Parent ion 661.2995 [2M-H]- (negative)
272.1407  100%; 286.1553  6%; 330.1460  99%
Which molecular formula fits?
C17H21N3O4
What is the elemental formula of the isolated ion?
C34H41N6O8-
Give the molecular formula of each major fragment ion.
330.1460 C17H20N3O4-, 286.1553 C16H20N3O2-, 272.1407 C15H18N3O2-
In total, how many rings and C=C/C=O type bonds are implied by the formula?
9
Putative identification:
2-(3-{[1-(3-methylbutyl)-1H-pyrazol-3-yl]carbamoyl}phenoxy)acetic acid
Putative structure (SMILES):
CC(C)CCn1ccc(NC(=O)c2cccc(OCC(=O)O)c2)n1
Which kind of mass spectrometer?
Bruker timsTOF Pro 2
Energy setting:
stepped 20/40/60 eV
Collision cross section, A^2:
244.0
